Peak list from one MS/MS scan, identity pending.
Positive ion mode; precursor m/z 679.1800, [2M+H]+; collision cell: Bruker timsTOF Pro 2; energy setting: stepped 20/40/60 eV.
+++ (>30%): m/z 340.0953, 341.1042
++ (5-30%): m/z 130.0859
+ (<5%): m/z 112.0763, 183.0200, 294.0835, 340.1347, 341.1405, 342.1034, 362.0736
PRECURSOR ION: C32H37Cl2N2O10+
FRAGMENTS: 340.0953 C16H19ClNO5+, 183.0200 C9H8ClO2+, 130.0859 C6H12NO2+, 112.0763 C6H10NO+
FORMULA: C16H18ClNO5
GROUPS: carboxylic acid; amide; benzene ring; pyrrolidine; aryl chloride
SMILES: CC1(C(=O)O)CCN(C(=O)Cc2cc(Cl)c3c(c2)OCCO3)C1
NAME: 1-[2-(8-chloro-2,3-dihydro-1,4-benzodioxin-6-yl)acetyl]-3-methylpyrrolidine-3-carboxylic acid
